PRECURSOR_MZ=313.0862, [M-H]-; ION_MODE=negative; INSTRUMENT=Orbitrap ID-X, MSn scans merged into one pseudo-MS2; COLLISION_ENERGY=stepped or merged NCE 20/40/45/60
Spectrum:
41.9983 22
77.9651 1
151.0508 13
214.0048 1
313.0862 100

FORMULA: C13H18N2O5S
SMILES: Cn1cc(C(=O)NS(=O)(=O)CC2CCCCO2)ccc1=O
NAME: 1-methyl-N-[(oxan-2-yl)methanesulfonyl]-6-oxo-1,6-dihydropyridine-3-carboxamide
